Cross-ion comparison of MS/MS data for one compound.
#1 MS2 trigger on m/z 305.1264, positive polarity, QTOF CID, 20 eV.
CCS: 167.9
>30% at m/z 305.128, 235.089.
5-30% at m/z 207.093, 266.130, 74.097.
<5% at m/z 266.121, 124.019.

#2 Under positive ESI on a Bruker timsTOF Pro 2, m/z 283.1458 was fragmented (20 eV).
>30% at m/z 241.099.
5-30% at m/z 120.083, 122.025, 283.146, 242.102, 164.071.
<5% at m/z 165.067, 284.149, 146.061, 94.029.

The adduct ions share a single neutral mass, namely 282.1372 from 305.1264 as [M+Na]+, 282.1385 from 283.1458 as [M+H]+.
Suggest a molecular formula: C14H19FN2O3
MS2 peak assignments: from the [M+H]+ precursor, 241.099 C11H14FN2O3+, 120.083 C5H11FNO+
2D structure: CC(C)Oc1cccnc1C(=O)N1CCOC(CF)C1
